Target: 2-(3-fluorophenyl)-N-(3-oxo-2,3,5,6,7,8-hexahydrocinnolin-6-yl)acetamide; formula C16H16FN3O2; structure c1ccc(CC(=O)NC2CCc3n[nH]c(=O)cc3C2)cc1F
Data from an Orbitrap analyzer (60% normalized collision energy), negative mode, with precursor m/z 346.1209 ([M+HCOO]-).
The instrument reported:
- > 30 %: 41.998 [CNO-],44.998,109.045 [C7H6F-]
- 5–30 %: 147.056 [C8H7N2O-],190.061 [C9H8N3O2-]
